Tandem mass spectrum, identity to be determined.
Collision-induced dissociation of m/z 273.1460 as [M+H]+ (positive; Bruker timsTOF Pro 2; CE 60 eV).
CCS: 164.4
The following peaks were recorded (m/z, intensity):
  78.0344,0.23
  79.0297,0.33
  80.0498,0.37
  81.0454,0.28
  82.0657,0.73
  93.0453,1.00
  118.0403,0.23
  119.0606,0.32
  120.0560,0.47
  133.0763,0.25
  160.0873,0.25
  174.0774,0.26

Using [M+H]+, the arithmetic 273.1460 - 1.0073 gives 272.1387 Da for M.
My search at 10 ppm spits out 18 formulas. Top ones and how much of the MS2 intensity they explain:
C13H16N6O +0.6 ppm, 100%
C10H17FN6O2 -3.6 ppm, 84%
C11H21N4O2P -5.5 ppm, 84%
The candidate C13H16N6O wins on explained fragment intensity; error +0.6 ppm, RDBE 9.
How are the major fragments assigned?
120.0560 C6H6N3+, loss of C7H11N3O
93.0453 C5H5N2+, loss of C8H12N4O
82.0657 C5H8N+, loss of C8H9N5O
80.0498 C5H6N+, loss of C8H11N5O
79.0297 C4H3N2+, loss of C9H14N4O
Bond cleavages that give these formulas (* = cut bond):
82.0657 *C1CCN(*)CC1
80.0498 *C1CCN(*)CC1
79.0297 *c1cncc(*)n1
So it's NC(=O)C1CCN(c2cncc(-n3cccn3)n2)CC1, which fits C13H16N6O.
